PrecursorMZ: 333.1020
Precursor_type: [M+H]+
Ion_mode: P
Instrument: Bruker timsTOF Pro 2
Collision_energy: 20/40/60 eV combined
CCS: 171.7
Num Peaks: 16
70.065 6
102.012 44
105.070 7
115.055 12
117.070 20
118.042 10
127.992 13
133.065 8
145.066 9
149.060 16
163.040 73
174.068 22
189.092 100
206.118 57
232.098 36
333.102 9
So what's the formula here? C15H16N4O3S. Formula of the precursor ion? C15H17N4O3S+. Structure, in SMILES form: C1COc2cc(C3CCCN3C(=O)Nc3nncs3)ccc2O1.
